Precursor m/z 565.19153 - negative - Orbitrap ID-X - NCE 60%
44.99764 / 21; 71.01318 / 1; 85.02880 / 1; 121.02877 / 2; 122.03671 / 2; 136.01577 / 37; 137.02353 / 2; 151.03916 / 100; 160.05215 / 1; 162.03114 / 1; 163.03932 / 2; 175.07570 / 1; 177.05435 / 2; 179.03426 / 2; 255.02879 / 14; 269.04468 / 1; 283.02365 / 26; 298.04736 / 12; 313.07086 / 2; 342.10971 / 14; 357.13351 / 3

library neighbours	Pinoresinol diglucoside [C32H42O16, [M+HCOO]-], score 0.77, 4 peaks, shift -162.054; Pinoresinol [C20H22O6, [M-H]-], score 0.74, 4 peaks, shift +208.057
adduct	[M+HCOO]-
formula	C26H32O11
fragments	342.10971 C19H18O6-; 151.03916 C8H7O3-; 136.01577 C7H4O3-; 44.99764 CHO2-
np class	Shikimates and Phenylpropanoids; Lignans
groups	phenol; alcohol; methoxy; glycoside; benzene ring
smiles	COc1cc(C2OCC3C(c4ccc(OC5OC(CO)C(O)C(O)C5O)c(OC)c4)OCC23)ccc1O
name	Epipinoresinol-4'-O-|A-D-glucoside
